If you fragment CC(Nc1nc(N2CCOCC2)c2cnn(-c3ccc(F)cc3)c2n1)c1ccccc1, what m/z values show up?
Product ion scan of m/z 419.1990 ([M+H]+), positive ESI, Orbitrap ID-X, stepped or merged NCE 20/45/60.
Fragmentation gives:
    71.0851  2
    79.0537  4 "C6H7+"
    103.0537  2 "C8H7+"
    105.0694  57 "C8H9+"
    229.0878  2
    271.1100  5 "C13H12FN6+"
    315.1364  34 "C15H16FN6O+"
    419.1990  100 "C23H24FN6O+"
